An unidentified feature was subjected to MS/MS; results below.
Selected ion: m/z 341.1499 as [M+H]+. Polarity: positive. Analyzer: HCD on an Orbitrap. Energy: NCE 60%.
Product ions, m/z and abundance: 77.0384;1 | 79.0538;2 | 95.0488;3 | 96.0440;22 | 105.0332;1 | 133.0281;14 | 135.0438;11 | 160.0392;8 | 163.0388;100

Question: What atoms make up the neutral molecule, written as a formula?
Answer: C19H20N2O4
Question: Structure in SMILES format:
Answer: COC(=O)c1ccccc1C(=O)N1CCC(Oc2cccnc2)CC1
